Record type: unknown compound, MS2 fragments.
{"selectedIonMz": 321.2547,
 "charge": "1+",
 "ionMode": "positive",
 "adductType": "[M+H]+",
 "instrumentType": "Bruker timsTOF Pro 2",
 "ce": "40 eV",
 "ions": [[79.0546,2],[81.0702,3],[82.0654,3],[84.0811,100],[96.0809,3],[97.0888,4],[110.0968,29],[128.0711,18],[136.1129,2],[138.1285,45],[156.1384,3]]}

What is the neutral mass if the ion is [M+H]+? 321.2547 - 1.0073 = 320.2474 Da.
10 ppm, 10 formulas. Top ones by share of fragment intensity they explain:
C12H32N8S +1.1 ppm, 89%
C19H32N2O2 +3.3 ppm, 100%
C14H30F2N6 -8.0 ppm, 89%
C12H29FN8O +8.1 ppm, 89%
m/z 128.0711 fits C19H32N2O2 (as C6H10NO2+) and rules out C12H32N8S.
Fragment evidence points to C19H32N2O2; deviation +3.3 ppm, 5 rings plus double bonds.
Taking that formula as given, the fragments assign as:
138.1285 C9H16N+, loss of C10H17NO2
128.0711 C6H10NO2+, loss of C13H23N
110.0968 C7H12N+, loss of C12H21NO2
97.0888 C6H11N+, loss of C13H22NO2
96.0809 C6H10N+, loss of C13H23NO2
84.0811 C5H10N+, loss of C14H23NO2; tetrahydropyridinium (piperidine type)
Structural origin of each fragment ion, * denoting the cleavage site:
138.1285 *NC1CC1C1CCCCC1
128.0711 *OC1CCCN(C(*)=O)C1
84.0811 *C1CCCN(*)C1
The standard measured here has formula C19H32N2O2 and structure O=C(NC1CC1C1CCCCC1)N1CCCC(OC2CCC2)C1.
